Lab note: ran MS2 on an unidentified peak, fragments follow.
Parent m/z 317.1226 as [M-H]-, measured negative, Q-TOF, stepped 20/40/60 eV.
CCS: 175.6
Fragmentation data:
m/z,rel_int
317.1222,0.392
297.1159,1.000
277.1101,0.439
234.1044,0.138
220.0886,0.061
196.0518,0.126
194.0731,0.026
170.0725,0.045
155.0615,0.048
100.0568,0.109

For [M-H]- the neutral molecule weighs 317.1226 + 1.0073 = 318.1299.
My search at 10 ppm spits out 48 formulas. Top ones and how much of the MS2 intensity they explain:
C13H25F3OS2 0.0 ppm, 72%
C16H16F2N4O +2.1 ppm, 77%
C9H24FN4O3PS +2.5 ppm, 72%
C8H20F2N6O3S +4.1 ppm, 67%
Alternative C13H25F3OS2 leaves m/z 100.0568 unexplained; C16H16F2N4O annotates it as C5H7FN-.
The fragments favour C16H16F2N4O (+2.1 ppm; RDBE 10).
Explaining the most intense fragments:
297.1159 C16H14FN4O-, loss of hydrogen fluoride (FH)
277.1101 C16H13N4O-, loss of F2H2
196.0518 C11H6N3O-, loss of C5H9F2N
170.0725 C10H8N3-, loss of C6H7F2NO
155.0615 C10H7N2-, loss of C6H8F2N2O
100.0568 C5H7FN-, loss of C11H8FN3O
Fragment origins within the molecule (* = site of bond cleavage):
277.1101 *C(*)C1CCCN1C(=O)Nc1cnc(-c2ccccc2)nc1
196.0518 *C(=O)Nc1cnc(-c2ccccc2)nc1
170.0725 *Nc1cnc(-c2ccccc2)nc1
155.0615 *c1cnc(-c2ccccc2)nc1
The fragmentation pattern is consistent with O=C(Nc1cnc(-c2ccccc2)nc1)N1CCCC1C(F)F, formula C16H16F2N4O.
